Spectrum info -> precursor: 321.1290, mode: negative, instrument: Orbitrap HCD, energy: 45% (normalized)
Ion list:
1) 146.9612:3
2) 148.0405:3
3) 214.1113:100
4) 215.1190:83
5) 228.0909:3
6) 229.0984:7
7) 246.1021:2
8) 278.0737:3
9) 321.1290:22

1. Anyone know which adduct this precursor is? [M-H]-
2. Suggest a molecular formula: C16H22N2O3S
3. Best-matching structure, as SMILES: CC(C)S(=O)(=O)Nc1ccc2c(c1)CN(C(=O)C1CC1)CC2
